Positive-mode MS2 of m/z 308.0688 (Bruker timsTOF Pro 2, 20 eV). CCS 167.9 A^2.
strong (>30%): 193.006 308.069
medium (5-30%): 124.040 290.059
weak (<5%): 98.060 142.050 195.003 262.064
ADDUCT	[M+H]+
FORMULA	C15H14ClNO4
SMILES	Cc1c(C(=O)N2CCC(C(=O)O)C2)oc2c(Cl)cccc12
NAME	1-(7-chloro-3-methyl-1-benzofuran-2-carbonyl)pyrrolidine-3-carboxylic acid
